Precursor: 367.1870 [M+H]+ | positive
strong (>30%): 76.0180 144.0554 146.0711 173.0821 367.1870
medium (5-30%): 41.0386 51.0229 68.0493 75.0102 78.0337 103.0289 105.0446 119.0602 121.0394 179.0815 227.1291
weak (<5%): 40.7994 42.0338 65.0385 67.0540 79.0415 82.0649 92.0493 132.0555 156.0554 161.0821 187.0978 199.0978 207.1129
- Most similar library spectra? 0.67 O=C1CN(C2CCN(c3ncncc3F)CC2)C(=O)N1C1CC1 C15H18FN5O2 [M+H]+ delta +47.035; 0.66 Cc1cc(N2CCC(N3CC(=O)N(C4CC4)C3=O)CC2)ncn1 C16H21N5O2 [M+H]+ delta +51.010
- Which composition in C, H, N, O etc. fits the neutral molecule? C19H22N6O2
- Which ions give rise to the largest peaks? 173.0821 C9H9N4+; 146.0711 C8H8N3+; 76.0180 C5H2N+
- What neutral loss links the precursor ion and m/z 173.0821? C10H14N2O2
- In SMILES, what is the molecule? Cc1nc(N2CCC(N3CC(=O)N(C4CC4)C3=O)CC2)c2ccncc2n1
- MS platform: Orbitrap ID-X, MSn scans merged into one pseudo-MS2
- Which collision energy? NCE 20/40/60 merged
